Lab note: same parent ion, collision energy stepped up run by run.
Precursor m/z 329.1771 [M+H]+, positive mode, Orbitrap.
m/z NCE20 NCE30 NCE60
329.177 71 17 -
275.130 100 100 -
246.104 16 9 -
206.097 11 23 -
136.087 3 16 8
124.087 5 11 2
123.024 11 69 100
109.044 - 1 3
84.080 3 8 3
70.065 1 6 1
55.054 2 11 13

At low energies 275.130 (C14H16FN4O+) dominates the spectrum; 123.024 (C7H4FO+) does so at high energies.
Which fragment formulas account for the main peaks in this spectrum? 275.130 C14H16FN4O+; 206.097 C12H13FNO+; 136.087 C7H10N3+; 124.087 C6H10N3+; 123.024 C7H4FO+; 55.054 C4H7+. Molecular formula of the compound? C18H21FN4O. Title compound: 2-[4-(CYCLOPROPYLMETHYL)-4H-1,2,4-TRIAZOL-3-YL]-1-(2-FLUOROBENZOYL)PIPERIDINE. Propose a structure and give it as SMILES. n1(CC2CC2)cnnc1C1CCCCN1C(=O)c1ccccc1F.
